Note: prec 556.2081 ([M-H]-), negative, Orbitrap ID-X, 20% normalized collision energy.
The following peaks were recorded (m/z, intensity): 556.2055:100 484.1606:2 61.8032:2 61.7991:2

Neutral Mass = 557.2153
Formula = C26H32ClN7O5
Groups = amide; methoxy; aniline nitrogen; benzene ring; pyridine; piperidine; pyrimidine
Smiles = CNC(=O)COc1cc2cc(Nc3nc(N4CCC(C(=O)N(C)C)CC4)ncc3Cl)cc(OC)c2n(C)c1=O
